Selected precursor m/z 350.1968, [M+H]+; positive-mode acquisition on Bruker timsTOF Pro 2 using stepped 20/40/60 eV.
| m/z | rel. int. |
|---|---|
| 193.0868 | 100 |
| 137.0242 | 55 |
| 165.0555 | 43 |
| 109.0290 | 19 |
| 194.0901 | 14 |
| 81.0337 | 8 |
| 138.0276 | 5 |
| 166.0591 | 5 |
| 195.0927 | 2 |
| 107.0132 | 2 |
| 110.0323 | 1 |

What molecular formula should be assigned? C19H27NO5
Give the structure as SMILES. C(C)Oc1cc(C(=O)OCC(=O)N2CCCCCC2)ccc1OCC
Proposed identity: 2-(azepan-1-yl)-2-oxoethyl 3,4-diethoxybenzoate
